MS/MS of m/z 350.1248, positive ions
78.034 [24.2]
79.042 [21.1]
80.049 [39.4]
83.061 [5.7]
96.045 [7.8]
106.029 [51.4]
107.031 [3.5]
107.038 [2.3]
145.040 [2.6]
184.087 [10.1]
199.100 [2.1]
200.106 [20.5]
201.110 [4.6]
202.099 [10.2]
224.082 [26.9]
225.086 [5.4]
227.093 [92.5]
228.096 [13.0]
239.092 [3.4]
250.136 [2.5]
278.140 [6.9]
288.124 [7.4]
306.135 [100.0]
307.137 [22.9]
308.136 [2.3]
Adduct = [M+H]+
Neutral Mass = 349.1175
Formula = C18H15N5O3
Groups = carboxylic acid; amide; benzene ring; pyridine
Smiles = O=C(Nc1cccc(-c2nc(C3CC3)n[nH]2)c1)c1ccnc(C(=O)O)c1
Name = 4-{[3-(3-cyclopropyl-1H-1,2,4-triazol-5-yl)phenyl]carbamoyl}pyridine-2-carboxylic acid
Instrument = Bruker timsTOF Pro 2
Collision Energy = 40 eV
Ccs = 178.5
